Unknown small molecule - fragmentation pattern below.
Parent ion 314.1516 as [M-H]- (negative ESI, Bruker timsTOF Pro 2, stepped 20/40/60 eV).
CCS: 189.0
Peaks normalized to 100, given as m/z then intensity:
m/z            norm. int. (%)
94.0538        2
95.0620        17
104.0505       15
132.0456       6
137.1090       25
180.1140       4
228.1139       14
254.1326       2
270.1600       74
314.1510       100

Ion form [M-H]-; neutral M computed as 314.1516 + 1.0073 = 315.1589.
Formula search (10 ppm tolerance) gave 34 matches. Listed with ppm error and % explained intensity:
C17H21N3O3 +1.9 ppm, 100%
C15H26NO4P -3.4 ppm, 98%
C11H22N7O2P +5.1 ppm, 100%
C10H18FN9O2 +6.8 ppm, 100%
Candidate C17H21N3O3 preferred (+1.9 ppm, RDBE 9); candidates such as C11H22N7O2P achieve the same coverage only with more heteroatom kinds.
Fragments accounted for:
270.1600 C16H20N3O-, loss of carbon dioxide (CO2)
228.1139 C13H14N3O-, loss of C4H6O2
180.1140 C9H14N3O-, loss of C8H6O2
137.1090 C8H13N2-, loss of C9H7NO3
132.0456 C8H6NO-, loss of C9H14N2O2
104.0505 C7H6N-, loss of C10H14N2O3
95.0620 C5H7N2-, loss of C12H13NO3
Annotation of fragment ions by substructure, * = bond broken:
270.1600 *c1cccc(CNC(=O)c2c(C)nn(CCC)c2C)c1
228.1139 *c1cccc(CNC(=O)c2c(C)nn(*)c2C)c1
180.1140 *NC(=O)c1c(C)nn(CCC)c1C
137.1090 *c1c(C)nn(CCC)c1C
Matched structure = 3-{[(3,5-dimethyl-1-propyl-1H-pyrazol-4-yl)formamido]methyl}benzoic acid, C17H21N3O3, CCCn1nc(C)c(C(=O)NCc2cccc(C(=O)O)c2)c1C
